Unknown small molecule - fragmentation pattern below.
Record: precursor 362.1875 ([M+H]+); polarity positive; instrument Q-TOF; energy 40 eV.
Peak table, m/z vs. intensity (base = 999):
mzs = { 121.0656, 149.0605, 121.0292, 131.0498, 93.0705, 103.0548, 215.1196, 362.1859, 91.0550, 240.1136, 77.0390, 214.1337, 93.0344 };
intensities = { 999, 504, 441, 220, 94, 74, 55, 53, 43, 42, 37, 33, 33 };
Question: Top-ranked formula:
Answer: C22H23N3O2
Question: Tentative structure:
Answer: CCOc1ccccc1C(=O)Nc1c(C)c(C2CC2)nn1-c1ccccc1
